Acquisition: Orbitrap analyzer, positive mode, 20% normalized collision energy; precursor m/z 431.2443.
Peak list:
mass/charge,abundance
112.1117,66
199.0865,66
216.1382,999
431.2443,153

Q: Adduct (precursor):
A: [M+H]+
Q: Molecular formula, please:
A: C26H30N4O2
Q: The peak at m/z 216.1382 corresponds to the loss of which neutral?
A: C12H13N3O
Q: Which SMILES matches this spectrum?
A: Cc1ccccc1-n1ncc(C(=O)NC2CC3(CCN(C)CC3)Oc3ccccc32)c1C
